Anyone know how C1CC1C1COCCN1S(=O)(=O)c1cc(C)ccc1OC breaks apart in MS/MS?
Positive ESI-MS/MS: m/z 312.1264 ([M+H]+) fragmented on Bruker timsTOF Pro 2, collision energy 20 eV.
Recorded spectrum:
- Tall: 185.0272 [C8H9O3S+],228.0697 [C10H14NO3S+]
- Medium: 93.0707 [C7H9+],256.0646 [C11H14NO4S+]
- Short: 91.0552 [C7H7+],110.0969 [C7H12N+],121.0654 [C8H9O+],127.0996 [C7H13NO+],137.0603,312.1273 [C15H22NO4S+]
Collision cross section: 164.8
